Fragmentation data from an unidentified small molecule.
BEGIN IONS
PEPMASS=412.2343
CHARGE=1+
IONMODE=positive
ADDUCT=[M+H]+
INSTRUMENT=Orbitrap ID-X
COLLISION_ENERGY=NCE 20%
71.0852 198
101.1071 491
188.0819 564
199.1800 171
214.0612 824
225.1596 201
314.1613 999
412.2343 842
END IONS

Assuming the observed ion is [M+H]+, M is 412.2343 - 1.0073 = 411.2270 Da.
Tolerance 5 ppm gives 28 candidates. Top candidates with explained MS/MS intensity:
C22H29N5O3 0.0 ppm, 100%
C17H30ClN9O +2.0 ppm, 100%
C16H35Cl2N7O -2.4 ppm, 84%
C17H38ClN5S2 +3.2 ppm, 94%
Tied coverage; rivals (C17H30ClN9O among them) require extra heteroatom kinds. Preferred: C22H29N5O3, 0.0 ppm, RDBE 11.
Explained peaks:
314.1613 C16H20N5O2+, loss of C6H10O
225.1596 C12H21N2O2+, loss of C10H9N3O
214.0612 C11H8N3O2+, loss of C11H22N2O
199.1800 C11H23N2O+, loss of C11H7N3O2
188.0819 C10H10N3O+, loss of C12H20N2O2
101.1071 C5H13N2+, loss of C17H17N3O3
71.0852 C5H11+, loss of C17H19N5O3
These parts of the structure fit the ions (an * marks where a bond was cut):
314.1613 *N1CCC(NC(=O)Nc2ccc(Oc3cccnc3)nc2)CC1
225.1596 *C(=O)NC1CCN(C(=O)C(CC)CC)CC1
214.0612 *C(=O)Nc1ccc(Oc2cccnc2)nc1
199.1800 *NC1CCN(C(=O)C(CC)CC)CC1
Spectrum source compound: CCC(CC)C(=O)N1CCC(NC(=O)Nc2ccc(Oc3cccnc3)nc2)CC1, C22H29N5O3.
